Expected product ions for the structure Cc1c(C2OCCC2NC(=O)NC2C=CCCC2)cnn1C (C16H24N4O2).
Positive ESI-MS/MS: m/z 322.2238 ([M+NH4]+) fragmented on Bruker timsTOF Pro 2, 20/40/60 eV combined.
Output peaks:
| m/z | rel. int. | ion |
|---|---|---|
| 136.050 | 9 |  |
| 138.066 | 18 |  |
| 164.083 | 24 | C8H10N3O+ |
| 192.100 | 9 |  |
| 193.108 | 12 | C9H13N4O+ |
| 206.118 | 13 |  |
| 221.141 | 94 | C11H17N4O+ |
| 322.223 | 100 |  |
Collision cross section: 188.8
